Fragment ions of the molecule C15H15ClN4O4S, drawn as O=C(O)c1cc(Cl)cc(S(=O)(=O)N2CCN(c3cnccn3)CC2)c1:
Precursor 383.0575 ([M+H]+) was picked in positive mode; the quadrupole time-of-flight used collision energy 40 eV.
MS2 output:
mz[68.0504] = 26; mz[96.0564] = 100; mz[109.0642] = 54; mz[120.0564] = 26; mz[122.0718] = 54; mz[123.0796] = 49; mz[136.0875] = 28; mz[162.0906] = 28
